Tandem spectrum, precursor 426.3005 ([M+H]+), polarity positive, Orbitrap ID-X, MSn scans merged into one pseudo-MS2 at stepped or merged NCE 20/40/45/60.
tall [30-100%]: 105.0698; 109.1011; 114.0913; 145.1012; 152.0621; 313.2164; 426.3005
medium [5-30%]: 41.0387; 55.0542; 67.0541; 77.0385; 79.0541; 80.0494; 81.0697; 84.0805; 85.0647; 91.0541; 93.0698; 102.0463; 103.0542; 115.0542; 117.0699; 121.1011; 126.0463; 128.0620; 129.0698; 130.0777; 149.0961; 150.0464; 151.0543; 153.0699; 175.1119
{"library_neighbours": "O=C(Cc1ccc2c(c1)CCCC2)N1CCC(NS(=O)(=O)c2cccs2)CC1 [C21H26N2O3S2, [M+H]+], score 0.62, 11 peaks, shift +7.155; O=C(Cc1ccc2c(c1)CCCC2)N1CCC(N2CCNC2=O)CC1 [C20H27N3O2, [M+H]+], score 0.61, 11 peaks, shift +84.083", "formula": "C27H39NO3", "rdbe": "9", "smiles": "CC1=C2C(=O)C3C(CC=C4CC(O)CCC43C)C2CCC12OC1CC(C)CNC1C2C", "name": "Jervine", "main_family": "Melanthiaceae"}
